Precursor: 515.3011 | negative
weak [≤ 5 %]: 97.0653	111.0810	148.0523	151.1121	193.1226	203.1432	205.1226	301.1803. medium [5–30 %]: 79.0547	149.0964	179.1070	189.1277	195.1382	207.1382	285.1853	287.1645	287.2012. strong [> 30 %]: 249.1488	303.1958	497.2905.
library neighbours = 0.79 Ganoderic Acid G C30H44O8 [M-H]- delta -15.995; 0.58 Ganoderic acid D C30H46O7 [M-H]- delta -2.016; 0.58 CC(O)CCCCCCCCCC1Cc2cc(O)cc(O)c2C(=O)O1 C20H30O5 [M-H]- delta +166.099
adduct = [M-H]-
formula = C30H44O7
fragments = 497.2905 C30H41O6-; 303.1958 C19H27O3-; 285.1853 C19H25O2-; 249.1488 C15H21O3-; 79.0547 C6H7-
neutral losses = H2O (water) to 497.2905
np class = Terpenoids; Triterpenoids
smiles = CC(CC(=O)CC(C)C1CC(=O)C2(C)C3=C(C(=O)CC12C)C1(C)CCC(O)C(C)(C)C1CC3O)C(=O)O
name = Ganoderic acid B
instrument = Orbitrap ID-X
collision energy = stepped or merged NCE 15/20/60
